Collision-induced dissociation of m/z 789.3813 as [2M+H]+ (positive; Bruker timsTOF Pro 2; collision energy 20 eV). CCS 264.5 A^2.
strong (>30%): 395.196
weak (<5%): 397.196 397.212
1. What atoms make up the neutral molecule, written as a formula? C19H22N8O2
2. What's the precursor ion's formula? C38H45N16O4+
